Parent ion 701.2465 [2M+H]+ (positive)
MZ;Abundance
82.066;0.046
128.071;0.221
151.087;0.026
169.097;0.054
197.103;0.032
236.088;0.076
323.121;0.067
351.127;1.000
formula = C16H16F2N4O3
precursor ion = C32H33F4N8O6+
smiles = O=C(Cc1cccc(F)c1F)NC1CC(C(=O)O)CC1n1ccnn1
instrument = Bruker timsTOF Pro 2
collision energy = 40 eV
ccs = 233.0
